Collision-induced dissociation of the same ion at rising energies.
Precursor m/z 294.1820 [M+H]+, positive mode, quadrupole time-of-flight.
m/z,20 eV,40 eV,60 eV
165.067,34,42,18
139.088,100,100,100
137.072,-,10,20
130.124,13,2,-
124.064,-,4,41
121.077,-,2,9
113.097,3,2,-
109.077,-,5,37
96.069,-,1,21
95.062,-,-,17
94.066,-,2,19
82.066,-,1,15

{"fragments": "165.067 C8H9N2O2+; 139.088 C7H11N2O+; 137.072 C7H9N2O+; 130.124 C7H16NO+; 124.064 C6H8N2O+; 109.077 C6H9N2+; 96.069 C5H8N2+; 95.062 C5H7N2+", "formula": "C15H23N3O3", "smiles": "CCC(NC(=O)Nc1c(C)ccn(C)c1=O)C1CCCO1", "name": "1-(1,4-dimethyl-2-oxo-1,2-dihydropyridin-3-yl)-3-[1-(oxolan-2-yl)propyl]urea"}
